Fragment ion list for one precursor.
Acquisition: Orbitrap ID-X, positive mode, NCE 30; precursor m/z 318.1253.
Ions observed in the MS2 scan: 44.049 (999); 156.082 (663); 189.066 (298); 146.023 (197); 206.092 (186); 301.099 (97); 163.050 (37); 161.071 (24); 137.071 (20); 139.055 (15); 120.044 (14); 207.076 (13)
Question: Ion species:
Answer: [M+H]+
Question: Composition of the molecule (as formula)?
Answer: C16H16FN3O3
Question: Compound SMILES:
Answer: c1(F)ccc(OCCNC(=O)Nc2cccc(C(N)=O)c2)cc1
